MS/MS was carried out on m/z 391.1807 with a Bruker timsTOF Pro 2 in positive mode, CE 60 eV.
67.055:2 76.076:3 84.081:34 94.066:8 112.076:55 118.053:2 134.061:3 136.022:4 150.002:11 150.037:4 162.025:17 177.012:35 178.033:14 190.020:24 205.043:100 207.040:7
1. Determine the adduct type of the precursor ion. [M+H]+
2. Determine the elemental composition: C19H26N4O3S
3. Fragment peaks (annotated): 205.043 C10H9N2OS+, 190.020 C9H6N2OS+, 177.012 C8H5N2OS+, 112.076 C6H10NO+, 84.081 C5H10N+
4. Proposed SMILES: CCc1ccc2nc(NC(=O)N3CCC(C(=O)NCCCO)CC3)sc2c1
